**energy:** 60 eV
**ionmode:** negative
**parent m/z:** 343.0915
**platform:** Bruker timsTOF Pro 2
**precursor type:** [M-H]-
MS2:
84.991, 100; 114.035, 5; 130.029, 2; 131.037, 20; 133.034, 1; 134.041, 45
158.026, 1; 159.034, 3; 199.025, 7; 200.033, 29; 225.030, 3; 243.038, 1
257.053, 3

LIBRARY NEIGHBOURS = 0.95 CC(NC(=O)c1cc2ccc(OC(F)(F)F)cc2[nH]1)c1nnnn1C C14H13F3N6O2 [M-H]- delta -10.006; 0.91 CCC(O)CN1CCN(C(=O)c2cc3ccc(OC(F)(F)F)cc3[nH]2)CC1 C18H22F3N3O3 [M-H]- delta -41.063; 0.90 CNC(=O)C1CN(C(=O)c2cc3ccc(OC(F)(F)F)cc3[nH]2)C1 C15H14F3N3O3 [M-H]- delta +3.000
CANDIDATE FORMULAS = C15H15F3N2O4 (+1.1 ppm), C19H18FO3P (+3.0 ppm), C18H14F6 (-3.5 ppm), C22H17O2P (+6.3 ppm); 93 CHNOPSFCl formulas within 10 ppm
FORMULA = C15H15F3N2O4
PRECURSOR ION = C15H14F3N2O4-
FRAGMENTS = 200.033 C9H5F3NO-; 131.037 C8H5NO-; 84.991 CF3O-
RDBE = 8
SMILES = O=C(c1cc2ccc(OC(F)(F)F)cc2[nH]1)N1CC(O)CC1CO
